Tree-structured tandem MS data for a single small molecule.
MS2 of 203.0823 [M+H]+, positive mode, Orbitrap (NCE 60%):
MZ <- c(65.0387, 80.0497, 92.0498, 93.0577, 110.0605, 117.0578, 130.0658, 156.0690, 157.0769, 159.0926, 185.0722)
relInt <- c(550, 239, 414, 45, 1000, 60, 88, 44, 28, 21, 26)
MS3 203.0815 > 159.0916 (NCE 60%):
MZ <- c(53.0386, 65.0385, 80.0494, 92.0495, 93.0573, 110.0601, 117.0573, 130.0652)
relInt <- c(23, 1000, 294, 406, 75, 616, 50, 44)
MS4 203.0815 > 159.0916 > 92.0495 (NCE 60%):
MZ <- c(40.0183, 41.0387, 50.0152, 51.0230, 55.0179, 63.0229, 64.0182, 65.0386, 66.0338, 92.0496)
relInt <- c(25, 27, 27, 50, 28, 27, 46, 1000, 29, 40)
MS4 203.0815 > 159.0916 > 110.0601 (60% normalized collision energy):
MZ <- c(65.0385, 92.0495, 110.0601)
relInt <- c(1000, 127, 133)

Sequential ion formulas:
C11H11N2O2+ -(CO2)-> C10H11N2+ -(C4H5N)-> C6H6N+
{"formula": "C11H10N2O2", "name": "1-(pyridin-2-ylmethyl)-1H-pyrrole-2-carboxylic acid", "smiles": "O=C(O)c1cccn1Cc1ccccn1"}
